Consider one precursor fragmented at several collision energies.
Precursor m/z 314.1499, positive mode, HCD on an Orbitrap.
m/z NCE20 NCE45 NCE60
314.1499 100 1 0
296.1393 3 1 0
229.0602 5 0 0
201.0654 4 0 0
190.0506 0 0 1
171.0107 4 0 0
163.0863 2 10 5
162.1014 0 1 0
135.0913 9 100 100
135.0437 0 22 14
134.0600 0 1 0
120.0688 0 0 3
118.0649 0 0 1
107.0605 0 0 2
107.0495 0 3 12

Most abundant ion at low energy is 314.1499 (C17H20N3O3+); at high energy it is 135.0913 (C8H11N2+).
- Adduct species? [M+H]+
- Assigned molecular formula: C17H19N3O3
- Write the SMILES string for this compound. O=C(Cc1cn2c(n1)CCCC2)NCc1ccc(C(=O)O)cc1
